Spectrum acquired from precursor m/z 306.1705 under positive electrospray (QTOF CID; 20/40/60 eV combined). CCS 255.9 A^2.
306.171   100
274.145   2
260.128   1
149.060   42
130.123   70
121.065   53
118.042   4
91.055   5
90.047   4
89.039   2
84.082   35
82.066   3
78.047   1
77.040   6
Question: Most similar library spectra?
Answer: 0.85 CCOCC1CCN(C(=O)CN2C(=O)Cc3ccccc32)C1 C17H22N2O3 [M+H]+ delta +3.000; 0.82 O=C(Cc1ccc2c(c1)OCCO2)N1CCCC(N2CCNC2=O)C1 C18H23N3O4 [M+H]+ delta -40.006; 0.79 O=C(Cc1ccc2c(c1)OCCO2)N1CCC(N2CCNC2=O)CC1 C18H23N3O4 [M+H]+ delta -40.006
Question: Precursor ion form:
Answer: [M+H]+
Question: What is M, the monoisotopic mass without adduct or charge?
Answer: 305.1627
Question: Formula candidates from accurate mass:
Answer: C17H23NO4 (+1.7 ppm), C10H20F5N5 (-2.2 ppm), C18H19N5 (-2.7 ppm), C12H24ClN5O2 (+4.5 ppm), C7H22ClF2N9 (-7.4 ppm); 18 CHNOPSFCl formulas within 10 ppm
Question: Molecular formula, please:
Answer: C17H23NO4
Question: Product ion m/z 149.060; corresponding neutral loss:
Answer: C8H15NO2
Question: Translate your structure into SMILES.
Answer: c1(C(=O)OC)ccc(CC(=O)N2CCC(COCC)C2)cc1
